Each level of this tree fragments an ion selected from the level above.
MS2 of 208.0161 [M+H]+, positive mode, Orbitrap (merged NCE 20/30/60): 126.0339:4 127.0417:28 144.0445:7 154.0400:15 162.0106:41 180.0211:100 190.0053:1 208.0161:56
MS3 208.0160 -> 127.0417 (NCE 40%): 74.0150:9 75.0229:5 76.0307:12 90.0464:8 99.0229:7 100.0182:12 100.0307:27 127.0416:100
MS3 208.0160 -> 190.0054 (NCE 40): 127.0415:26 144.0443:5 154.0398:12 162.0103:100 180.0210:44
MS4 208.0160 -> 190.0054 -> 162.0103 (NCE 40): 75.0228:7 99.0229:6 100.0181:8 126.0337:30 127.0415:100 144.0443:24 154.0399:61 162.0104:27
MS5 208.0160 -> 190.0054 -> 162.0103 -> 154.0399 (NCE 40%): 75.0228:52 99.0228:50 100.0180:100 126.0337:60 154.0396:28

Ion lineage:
C10H7ClNO2+ -(CH2ClO2)-> C9H5N+
C10H7ClNO2+ -(H2O)-> C10H5ClNO+ -(CO)-> C9H5ClN+
{"formula": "C10H6ClNO2", "smiles": "O=C(O)c1nc2ccccc2cc1Cl"}
